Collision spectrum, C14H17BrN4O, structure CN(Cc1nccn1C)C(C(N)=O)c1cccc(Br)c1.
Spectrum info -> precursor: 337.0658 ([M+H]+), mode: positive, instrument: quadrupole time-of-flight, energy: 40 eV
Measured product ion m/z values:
+++ 30-100%	95.0611
++ 5-30%	133.0528, 197.9918
